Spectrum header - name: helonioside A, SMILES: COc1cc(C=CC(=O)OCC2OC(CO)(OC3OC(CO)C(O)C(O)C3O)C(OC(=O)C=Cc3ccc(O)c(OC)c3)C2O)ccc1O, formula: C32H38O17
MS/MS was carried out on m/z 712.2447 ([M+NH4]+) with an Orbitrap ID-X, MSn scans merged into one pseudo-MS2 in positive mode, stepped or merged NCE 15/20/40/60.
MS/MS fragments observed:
30-100%: 145.0284 [C9H5O2+]	177.0549 [C10H9O3+]	303.0869 [C16H15O6+]	515.1551 [C26H27O11+]. 5-30%: 78.0464 [C6H6+]	89.0385 [C7H5+]	117.0335 [C8H5O+]	149.0598 [C9H9O2+].
